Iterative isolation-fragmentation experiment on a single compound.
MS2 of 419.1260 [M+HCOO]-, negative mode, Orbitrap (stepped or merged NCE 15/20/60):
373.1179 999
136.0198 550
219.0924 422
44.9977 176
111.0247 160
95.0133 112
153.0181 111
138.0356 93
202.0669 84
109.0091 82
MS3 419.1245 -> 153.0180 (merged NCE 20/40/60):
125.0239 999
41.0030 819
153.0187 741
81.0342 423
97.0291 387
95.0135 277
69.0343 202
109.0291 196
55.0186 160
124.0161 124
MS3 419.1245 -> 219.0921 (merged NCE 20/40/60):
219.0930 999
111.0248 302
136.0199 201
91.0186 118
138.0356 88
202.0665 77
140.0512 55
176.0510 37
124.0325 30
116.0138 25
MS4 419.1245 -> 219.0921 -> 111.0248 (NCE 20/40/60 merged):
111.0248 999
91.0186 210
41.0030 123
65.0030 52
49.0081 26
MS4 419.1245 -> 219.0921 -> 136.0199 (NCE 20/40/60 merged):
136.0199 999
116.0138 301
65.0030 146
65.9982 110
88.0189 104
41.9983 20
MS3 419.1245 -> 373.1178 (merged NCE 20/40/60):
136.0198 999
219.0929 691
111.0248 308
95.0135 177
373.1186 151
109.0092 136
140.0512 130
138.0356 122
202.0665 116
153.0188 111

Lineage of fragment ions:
C20H20FN2O7- -(CH2O2)-> C19H18FN2O5-
Which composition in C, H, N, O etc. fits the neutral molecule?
C19H19FN2O5
Predicted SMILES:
O=c1cc(CO)oc(CN2CCC(c3noc4cc(F)ccc34)CC2)c1O
